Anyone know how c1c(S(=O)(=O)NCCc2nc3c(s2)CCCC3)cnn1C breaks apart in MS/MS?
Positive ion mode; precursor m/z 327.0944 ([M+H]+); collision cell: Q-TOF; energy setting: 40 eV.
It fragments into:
79.055 72
97.040 83
113.042 62
129.012 53 C4H5N2OS+
138.037 91 C7H8NS+
145.007 984 C4H5N2O2S+
152.053 532 C8H10NS+
153.061 553 C8H11NS+
154.069 417 C8H12NS+
166.069 999 C9H12NS+
180.072 64 C9H12N2S+
181.080 122 C9H13N2S+
245.042 427 C9H13N2O2S2+
Ion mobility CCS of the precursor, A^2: 174.2
